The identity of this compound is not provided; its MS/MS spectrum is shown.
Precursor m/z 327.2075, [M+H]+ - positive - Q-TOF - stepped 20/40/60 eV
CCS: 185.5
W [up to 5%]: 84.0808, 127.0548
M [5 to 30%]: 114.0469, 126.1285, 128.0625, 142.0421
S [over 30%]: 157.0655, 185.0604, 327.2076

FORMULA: C20H26N2O2
SMILES: COc1ccc2cc(C(=O)NC3CCN(C(C)C)CC3)ccc2c1
